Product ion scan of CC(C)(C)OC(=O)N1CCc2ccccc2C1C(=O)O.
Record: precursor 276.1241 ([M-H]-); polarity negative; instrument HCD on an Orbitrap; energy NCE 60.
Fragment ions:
strong (>30%): 57.0340 73.0652
medium (5-30%): 130.0655
